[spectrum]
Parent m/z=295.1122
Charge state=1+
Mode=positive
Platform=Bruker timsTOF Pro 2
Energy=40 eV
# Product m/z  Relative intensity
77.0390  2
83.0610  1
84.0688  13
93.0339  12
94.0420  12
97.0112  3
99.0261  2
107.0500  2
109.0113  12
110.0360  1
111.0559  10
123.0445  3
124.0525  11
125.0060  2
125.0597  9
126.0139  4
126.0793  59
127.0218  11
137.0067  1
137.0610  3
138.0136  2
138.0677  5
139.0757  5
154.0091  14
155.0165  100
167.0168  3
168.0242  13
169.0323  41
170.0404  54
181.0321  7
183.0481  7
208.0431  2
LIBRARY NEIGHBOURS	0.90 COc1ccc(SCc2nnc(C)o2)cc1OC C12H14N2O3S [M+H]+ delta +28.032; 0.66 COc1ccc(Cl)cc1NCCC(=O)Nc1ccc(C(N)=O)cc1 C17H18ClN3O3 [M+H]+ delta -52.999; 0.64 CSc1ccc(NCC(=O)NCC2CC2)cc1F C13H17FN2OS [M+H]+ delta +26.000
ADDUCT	[M+H]+
FORMULA	C14H18N2O3S
FRAGMENTS	170.0404 C8H10O2S+; 169.0323 C8H9O2S+; 168.0242 C8H8O2S+; 155.0165 C7H7O2S+; 154.0091 C7H6O2S+; 126.0793 C6H10N2O+; 93.0339 C6H5O+; 84.0688 C4H8N2+
NAME	2-{[(3,4-dimethoxyphenyl)sulfanyl]methyl}-5-(propan-2-yl)-1,3,4-oxadiazole
SMILES	COc1ccc(SCc2nnc(C(C)C)o2)cc1OC
